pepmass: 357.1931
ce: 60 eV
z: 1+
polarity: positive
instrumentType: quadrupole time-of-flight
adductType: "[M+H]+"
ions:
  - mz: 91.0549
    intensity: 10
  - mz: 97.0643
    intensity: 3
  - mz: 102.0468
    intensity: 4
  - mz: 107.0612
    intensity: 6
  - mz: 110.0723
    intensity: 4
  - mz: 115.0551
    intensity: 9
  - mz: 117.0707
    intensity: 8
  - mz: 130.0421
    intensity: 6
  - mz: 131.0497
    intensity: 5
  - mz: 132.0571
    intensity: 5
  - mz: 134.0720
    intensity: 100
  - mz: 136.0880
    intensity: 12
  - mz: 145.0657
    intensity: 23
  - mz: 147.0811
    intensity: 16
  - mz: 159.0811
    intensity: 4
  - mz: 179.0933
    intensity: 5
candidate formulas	C13H30Cl2N6O (0.0 ppm), C19H24N4O3 (+2.8 ppm), C14H30FN2O5P (-5.1 ppm), C16H34ClO4P (-7.0 ppm); 49 CHNOPSFCl formulas within 10 ppm
formula	C19H24N4O3
diagnostic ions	91.0549 = benzyl/tropylium
smiles	COCc1nc2n(n1)CC(NC(=O)C1CCc3ccc(OC)cc31)CC2
